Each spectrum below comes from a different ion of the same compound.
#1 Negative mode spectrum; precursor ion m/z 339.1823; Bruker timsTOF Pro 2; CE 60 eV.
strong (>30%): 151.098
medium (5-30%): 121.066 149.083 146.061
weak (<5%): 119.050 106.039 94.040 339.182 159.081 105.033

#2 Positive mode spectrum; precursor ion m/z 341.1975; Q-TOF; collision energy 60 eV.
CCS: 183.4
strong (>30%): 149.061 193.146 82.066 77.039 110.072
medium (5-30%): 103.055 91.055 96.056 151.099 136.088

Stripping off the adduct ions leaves 340.1896 from 339.1823 as [M-H]-; 340.1902 from 341.1975 as [M+H]+.
Question: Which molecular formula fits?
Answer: C19H24N4O2
Question: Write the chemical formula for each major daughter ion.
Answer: from the [M-H]- precursor, 151.098 C7H11N4-; 149.083 C7H9N4-; 146.061 C9H8NO-; 121.066 C8H9O-; 119.050 C8H7O-
Question: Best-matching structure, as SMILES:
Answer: CCc1ccc(O)c(C(=O)N2CCC(c3nncn3C3CC3)CC2)c1
